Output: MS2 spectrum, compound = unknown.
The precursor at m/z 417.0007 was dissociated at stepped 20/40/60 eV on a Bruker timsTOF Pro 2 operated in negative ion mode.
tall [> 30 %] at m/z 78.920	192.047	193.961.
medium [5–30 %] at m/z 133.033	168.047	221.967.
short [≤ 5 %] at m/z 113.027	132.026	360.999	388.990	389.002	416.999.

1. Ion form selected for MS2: [M-H]-
2. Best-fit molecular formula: C17H12BrFN4O3
3. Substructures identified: ester, amide, methoxy, benzene ring, aryl fluoride, aryl bromide
4. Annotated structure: N(C(=O)c1cn(-c2ccccc2Br)nn1)c1ccc(F)c(C(=O)OC)c1
